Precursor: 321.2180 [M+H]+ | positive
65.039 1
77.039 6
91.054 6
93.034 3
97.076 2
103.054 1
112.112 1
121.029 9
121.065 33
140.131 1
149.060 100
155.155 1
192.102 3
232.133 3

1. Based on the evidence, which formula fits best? C18H28N2O3
2. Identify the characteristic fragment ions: 77.039 = phenyl
3. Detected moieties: amide; alcohol; tertiary amine; benzene ring; piperazine
4. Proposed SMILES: CCOc1cccc(C(=O)N2CCN(CC(C)(C)O)CC2C)c1
5. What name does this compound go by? 1-[4-(3-ethoxybenzoyl)-3-methylpiperazin-1-yl]-2-methylpropan-2-ol
6. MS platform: Bruker timsTOF Pro 2
7. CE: 40 eV
8. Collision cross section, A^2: 186.0
